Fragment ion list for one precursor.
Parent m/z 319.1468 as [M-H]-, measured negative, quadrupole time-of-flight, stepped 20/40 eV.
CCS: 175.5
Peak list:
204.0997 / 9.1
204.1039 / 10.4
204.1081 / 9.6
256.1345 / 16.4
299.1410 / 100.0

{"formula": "C17H21FN2O3", "smiles": "NC(=O)C1CC(F)CN1C(=O)c1cccc(OC2CCCC2)c1"}
